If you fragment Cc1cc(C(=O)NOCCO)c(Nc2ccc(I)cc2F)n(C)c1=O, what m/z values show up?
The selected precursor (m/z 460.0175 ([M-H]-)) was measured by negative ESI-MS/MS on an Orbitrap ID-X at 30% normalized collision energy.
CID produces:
41.9983,3 [CNO-] 126.9044,86 [I-] 350.9618,3 377.9727,100 [C14H9IN3O2-] 378.9814,2 397.9791,6 [C14H10FIN3O2-]
